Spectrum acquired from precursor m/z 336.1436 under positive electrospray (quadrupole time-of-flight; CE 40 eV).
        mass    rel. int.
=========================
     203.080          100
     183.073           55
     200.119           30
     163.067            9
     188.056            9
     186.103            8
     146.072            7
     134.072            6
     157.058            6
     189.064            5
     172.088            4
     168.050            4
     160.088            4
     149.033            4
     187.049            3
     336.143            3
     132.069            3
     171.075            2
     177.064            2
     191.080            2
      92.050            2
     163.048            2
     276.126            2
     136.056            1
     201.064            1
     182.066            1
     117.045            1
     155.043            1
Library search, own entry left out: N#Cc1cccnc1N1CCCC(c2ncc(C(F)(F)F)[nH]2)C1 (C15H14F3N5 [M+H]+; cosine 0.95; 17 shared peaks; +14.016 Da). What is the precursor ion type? [M+H]+. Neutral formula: C16H16F3N5. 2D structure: Cc1ccnc(N2CCCC(c3ncc(C(F)(F)F)[nH]3)C2)c1C#N.
